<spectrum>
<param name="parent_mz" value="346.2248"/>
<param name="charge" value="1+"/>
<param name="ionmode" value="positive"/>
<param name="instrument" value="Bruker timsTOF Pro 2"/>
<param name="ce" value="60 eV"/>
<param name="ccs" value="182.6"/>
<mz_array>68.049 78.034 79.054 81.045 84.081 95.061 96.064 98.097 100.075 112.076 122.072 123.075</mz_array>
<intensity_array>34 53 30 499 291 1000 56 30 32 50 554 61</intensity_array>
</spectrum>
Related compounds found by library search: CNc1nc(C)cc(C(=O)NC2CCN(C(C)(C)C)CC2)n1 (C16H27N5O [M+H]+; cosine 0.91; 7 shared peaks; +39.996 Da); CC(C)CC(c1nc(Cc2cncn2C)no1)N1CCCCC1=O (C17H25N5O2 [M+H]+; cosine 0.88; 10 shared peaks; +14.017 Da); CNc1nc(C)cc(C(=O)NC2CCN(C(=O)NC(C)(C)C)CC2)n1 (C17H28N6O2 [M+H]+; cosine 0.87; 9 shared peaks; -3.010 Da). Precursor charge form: [M+H]+. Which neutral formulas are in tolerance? C9H29FN9O2P (+2.7 ppm), C18H27N5O2 (+3.0 ppm), C18H35NOS2 (+4.4 ppm); 17 CHNOPSFCl formulas within 10 ppm. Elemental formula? C18H27N5O2. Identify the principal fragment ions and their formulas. 122.072 C6H8N3+; 112.076 C6H10NO+; 100.075 C5H10NO+; 95.061 C5H7N2+; 84.081 C5H10N+; 79.054 C6H7+; 78.034 C5H4N+; 68.049 C4H6N+. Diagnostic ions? 84.081 = tetrahydropyridinium (piperidine type). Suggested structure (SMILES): C1CCN(CC2CCN(C(=O)c3cc(C)nc(NC)n3)CC2)C(=O)C1.
